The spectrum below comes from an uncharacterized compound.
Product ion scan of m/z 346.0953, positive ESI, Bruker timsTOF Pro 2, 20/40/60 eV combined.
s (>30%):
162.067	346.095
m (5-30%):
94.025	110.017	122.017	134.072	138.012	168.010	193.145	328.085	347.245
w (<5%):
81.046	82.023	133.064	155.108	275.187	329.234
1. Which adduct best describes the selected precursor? [M+H]+
2. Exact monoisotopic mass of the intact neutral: 345.0873
3. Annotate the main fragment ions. 328.085 C15H11FN5O3+, 168.010 C7H3FNO3+
4. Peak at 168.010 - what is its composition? C7H3FNO3+
5. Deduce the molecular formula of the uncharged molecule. C15H12FN5O4
6. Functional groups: amide; nitro; benzene ring; furan; aryl fluoride
7. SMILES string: O=C(NCCc1nnc(-c2ccco2)[nH]1)c1ccc([N+](=O)[O-])cc1F
